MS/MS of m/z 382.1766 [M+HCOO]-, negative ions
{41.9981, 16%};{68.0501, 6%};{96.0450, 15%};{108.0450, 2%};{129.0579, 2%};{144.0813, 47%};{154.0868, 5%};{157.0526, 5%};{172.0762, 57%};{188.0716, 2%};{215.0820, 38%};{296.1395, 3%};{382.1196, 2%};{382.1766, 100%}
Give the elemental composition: C20H23N3O2. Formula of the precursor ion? C21H24N3O4-. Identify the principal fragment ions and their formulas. 215.0820 C12H11N2O2-; 172.0762 C11H10NO-; 144.0813 C10H10N-. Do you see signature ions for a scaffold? 41.9981 = cyanate. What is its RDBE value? 11. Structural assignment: CN(CCCc1cc(-c2ccccc2)no1)C(=O)C1(C#N)CCCC1. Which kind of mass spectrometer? Orbitrap ID-X. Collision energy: stepped or merged NCE 20/45/60.
